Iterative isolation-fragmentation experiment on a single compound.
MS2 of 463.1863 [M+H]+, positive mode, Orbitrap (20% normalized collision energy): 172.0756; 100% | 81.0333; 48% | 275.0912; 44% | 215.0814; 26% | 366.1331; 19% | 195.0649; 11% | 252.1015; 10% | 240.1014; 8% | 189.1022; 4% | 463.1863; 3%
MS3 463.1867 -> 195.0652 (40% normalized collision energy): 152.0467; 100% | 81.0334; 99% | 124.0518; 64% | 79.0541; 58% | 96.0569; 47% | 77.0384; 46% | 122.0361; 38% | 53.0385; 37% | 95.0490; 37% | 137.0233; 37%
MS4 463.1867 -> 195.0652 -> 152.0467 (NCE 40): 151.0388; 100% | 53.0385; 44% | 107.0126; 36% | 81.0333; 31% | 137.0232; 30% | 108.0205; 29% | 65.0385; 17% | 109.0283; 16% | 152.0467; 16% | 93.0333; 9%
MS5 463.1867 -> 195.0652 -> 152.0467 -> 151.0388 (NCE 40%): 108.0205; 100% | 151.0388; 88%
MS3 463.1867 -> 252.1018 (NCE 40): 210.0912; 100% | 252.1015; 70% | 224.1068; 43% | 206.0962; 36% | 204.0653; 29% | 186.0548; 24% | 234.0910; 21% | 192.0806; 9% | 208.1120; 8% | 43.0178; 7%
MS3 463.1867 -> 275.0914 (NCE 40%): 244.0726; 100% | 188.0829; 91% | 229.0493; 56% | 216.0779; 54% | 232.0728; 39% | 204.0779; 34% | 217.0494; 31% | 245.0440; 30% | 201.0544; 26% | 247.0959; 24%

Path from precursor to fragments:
C26H27N2O6+ -(C16H16N2O2)-> C10H11O4+ -(C2H3O)-> C8H8O3+ -(H)-> C8H7O3+
C26H27N2O6+ -(C10H13NO4)-> C16H14NO2+
C26H27N2O6+ -(C11H12N2O)-> C15H15O5+
Proposed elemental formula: C26H26N2O6
Assigned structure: COc1cc(C(=O)N(Cc2ccco2)Cc2cc3ccc(C)cc3[nH]c2=O)cc(OC)c1OC
